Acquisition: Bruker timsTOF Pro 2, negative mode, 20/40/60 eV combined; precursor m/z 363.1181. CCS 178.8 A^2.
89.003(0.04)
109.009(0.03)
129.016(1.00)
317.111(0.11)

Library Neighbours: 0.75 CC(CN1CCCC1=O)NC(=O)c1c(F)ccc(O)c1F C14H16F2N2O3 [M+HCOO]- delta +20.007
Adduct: [M+HCOO]-
Formula: C14H17F3N2O3
Neutral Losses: CH2O2 (formic acid from the adduct) to 317.111
Name: N-[2-(2,4-difluorophenoxy)ethyl]-4-fluoro-2-(hydroxymethyl)pyrrolidine-1-carboxamide
Smiles: O=C(NCCOc1ccc(F)cc1F)N1CC(F)CC1CO
